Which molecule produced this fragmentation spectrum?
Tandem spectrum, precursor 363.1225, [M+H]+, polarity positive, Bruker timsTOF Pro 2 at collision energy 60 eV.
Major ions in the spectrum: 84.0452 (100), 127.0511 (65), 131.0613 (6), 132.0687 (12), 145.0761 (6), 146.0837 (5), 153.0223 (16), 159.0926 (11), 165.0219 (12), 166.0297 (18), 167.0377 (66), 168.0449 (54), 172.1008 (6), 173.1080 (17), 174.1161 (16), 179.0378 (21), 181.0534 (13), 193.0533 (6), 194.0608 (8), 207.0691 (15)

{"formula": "C17H19ClN4O3", "smiles": "O=C1CCN(CC(=O)N2CCN(C3CC3)c3cc(Cl)ccc32)C(=O)N1"}
